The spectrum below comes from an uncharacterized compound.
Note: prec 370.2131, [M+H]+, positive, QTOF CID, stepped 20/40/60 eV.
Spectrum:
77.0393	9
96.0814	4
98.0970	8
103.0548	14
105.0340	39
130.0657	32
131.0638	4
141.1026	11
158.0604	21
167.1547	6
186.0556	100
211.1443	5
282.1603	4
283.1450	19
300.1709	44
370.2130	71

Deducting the [M+H]+ adduct from the precursor gives 370.2131 - 1.0073 = 369.2058 Da.
Formula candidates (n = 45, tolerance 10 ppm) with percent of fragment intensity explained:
C12H29FN7O3P +1.3 ppm, 65%
C21H27N3O3 +1.6 ppm, 96%
C16H28ClN7O +3.9 ppm, 88%
C15H28N7O2P +4.4 ppm, 67%
C14H24FN9O2 +5.8 ppm, 65%
Given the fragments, C21H27N3O3 is the most plausible formula (+1.6 ppm; RDBE 10).
Peak-by-peak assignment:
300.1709 C17H22N3O2+, loss of C4H6O
186.0556 C11H8NO2+, loss of C10H20N2O
158.0604 C10H8NO+, loss of C11H20N2O2
130.0657 C9H8N+, loss of C12H20N2O3
105.0340 C7H5O+, loss of C14H23N3O2
Parts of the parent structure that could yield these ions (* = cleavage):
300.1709 *NCC1CCCN(C(=O)c2nc(C)oc2-c2ccccc2)C1
186.0556 *C(=O)c1nc(C)oc1-c1ccccc1
158.0604 *c1nc(C)oc1-c1ccccc1
The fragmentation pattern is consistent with Cc1nc(C(=O)N2CCCC(CNC(=O)C(C)C)C2)c(-c2ccccc2)o1, formula C21H27N3O3.
